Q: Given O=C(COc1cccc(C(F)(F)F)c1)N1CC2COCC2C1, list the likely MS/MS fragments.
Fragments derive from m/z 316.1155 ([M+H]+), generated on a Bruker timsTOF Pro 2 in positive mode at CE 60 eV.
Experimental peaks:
145.027 100; 112.077 41; 127.036 22; 68.050 17; 82.065 13; 70.066 9; 83.050 8; 83.073 7
